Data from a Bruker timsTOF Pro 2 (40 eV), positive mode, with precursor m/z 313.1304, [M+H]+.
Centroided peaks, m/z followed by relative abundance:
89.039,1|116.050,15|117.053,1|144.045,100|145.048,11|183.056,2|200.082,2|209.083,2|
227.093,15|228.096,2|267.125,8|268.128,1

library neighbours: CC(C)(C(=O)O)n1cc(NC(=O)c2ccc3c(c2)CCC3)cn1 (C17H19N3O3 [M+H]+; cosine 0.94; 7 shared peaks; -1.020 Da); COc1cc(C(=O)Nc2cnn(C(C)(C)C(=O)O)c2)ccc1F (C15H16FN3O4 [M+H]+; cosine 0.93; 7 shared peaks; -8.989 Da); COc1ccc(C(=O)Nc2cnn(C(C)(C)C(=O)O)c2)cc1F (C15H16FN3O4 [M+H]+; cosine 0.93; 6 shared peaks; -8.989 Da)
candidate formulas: C11H19F3N4OS (-0.1 ppm), C16H16N4O3 (+2.8 ppm), C12H21FO8 (+3.5 ppm), C13H17F5N2O (-9.5 ppm); 41 CHNOPSFCl formulas within 10 ppm
formula: C16H16N4O3
fragments: 267.125 C15H15N4O+, 227.093 C12H11N4O+, 144.045 C9H6NO+, 116.050 C8H6N+
name: 2-{4-[3-(cyanomethyl)benzamido]-1H-pyrazol-1-yl}-2-methylpropanoic acid
smiles: CC(C)(C(=O)O)n1cc(NC(=O)c2cccc(CC#N)c2)cn1
